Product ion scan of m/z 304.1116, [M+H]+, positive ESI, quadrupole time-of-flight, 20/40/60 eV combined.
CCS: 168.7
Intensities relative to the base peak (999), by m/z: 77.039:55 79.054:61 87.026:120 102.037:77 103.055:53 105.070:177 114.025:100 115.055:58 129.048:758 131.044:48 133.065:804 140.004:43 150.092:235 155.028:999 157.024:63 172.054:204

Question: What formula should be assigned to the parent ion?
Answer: C15H18N3O2S+
Question: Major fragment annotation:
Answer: 155.028 C6H7N2OS+, 133.065 C9H9O+, 129.048 C5H9N2S+
Question: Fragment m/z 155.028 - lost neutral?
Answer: C9H11NO
Question: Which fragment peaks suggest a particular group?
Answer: 77.039 = phenyl
Question: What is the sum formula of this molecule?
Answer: C15H17N3O2S
Question: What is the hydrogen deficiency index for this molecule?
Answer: 9
Question: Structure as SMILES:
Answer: O=C(Nc1ncc(CC)s1)NC1c2ccccc2CC1O
Question: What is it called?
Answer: 3-(5-ethyl-1,3-thiazol-2-yl)-1-(2-hydroxy-2,3-dihydro-1H-inden-1-yl)urea
